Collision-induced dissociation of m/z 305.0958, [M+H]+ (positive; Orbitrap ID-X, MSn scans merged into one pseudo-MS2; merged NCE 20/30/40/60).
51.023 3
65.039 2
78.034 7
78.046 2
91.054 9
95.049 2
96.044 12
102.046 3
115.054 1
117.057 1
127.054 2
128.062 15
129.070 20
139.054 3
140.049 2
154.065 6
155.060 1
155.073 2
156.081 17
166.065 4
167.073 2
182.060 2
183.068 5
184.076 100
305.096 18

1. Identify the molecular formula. C15H16N2O3S
2. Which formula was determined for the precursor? C15H17N2O3S+
3. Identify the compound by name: N-[(2-PHENOXYPYRIDIN-3-YL)METHYL]CYCLOPROPANESULFONAMIDE
4. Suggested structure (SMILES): O=S(=O)(NCc1cccnc1Oc1ccccc1)C1CC1
